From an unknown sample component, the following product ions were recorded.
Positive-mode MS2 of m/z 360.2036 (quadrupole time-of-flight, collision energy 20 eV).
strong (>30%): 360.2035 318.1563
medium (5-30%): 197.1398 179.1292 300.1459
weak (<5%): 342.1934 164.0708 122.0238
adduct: [M+H]+
formula: C18H25N5O3
name: 3-[(4-methyl-4H-1,2,4-triazol-3-yl)methyl]-1-[6-(propan-2-yloxy)pyridine-3-carbonyl]piperidin-3-ol
smiles: CC(C)Oc1ccc(C(=O)N2CCCC(O)(Cc3nncn3C)C2)cn1
